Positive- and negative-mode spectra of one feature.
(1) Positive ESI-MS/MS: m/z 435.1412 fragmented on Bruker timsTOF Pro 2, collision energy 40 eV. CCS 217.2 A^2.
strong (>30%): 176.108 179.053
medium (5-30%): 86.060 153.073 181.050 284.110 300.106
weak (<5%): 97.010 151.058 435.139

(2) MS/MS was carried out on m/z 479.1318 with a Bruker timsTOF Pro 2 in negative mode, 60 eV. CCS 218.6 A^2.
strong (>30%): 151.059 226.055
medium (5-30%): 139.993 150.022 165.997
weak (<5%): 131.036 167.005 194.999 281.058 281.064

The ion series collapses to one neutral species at 434.1339 from 435.1412 as [M+H]+, 434.1336 from 479.1318 as [M+HCOO]-.
Best-fit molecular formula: C21H26N2O4S2. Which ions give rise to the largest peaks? from the [M+H]+ precursor, 284.110 C17H18NOS+; 179.053 C10H11OS+; 153.073 C9H13S+; 151.058 C9H11S+; 86.060 C4H8NO+. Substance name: N-{[4-(morpholine-4-sulfonyl)phenyl]methyl}-4H,5H,6H,7H,8H-cyclohepta[b]thiophene-2-carboxamide. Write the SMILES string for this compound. O=C(NCc1ccc(S(=O)(=O)N2CCOCC2)cc1)c1cc2c(s1)CCCCC2.
